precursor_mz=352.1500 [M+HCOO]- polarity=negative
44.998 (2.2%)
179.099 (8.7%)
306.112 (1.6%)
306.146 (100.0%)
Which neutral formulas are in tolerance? C16H22FN3S (-0.2 ppm), C10H21F4N3O3 (-0.3 ppm), C14H24F2NO2P (+1.7 ppm), C13H20F3N3O2 (+3.4 ppm); 11 CHNOPSFCl formulas within 5 ppm
So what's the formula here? C16H22FN3S
Connectivity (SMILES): Fc1ccc(N2CCN(C(=S)NC3CCCC3)CC2)cc1
MS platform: Orbitrap ID-X
CE: NCE 20
